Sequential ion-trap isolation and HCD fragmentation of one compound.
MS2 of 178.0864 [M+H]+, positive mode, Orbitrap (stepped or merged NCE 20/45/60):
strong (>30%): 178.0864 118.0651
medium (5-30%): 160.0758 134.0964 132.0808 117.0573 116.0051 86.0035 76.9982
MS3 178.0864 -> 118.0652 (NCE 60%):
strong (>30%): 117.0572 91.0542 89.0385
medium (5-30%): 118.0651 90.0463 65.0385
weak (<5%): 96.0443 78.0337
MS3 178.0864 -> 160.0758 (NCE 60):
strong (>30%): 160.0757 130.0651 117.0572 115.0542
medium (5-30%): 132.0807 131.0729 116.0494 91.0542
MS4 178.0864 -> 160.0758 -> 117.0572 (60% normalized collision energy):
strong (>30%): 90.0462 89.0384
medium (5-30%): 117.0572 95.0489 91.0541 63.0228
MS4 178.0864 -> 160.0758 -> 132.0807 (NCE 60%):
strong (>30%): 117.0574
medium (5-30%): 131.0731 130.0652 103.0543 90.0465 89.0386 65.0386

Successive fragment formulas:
C10H12NO2+ -(C2H4O2)-> C8H8N+
C10H12NO2+ -(H2O)-> C10H10NO+ -(C2H3O)-> C8H7N+
C10H12NO2+ -(H2O)-> C10H10NO+ -(CO)-> C9H10N+
Molecular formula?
C10H11NO2
Write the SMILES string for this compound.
Cc1ccncc1C1CC1C(=O)O
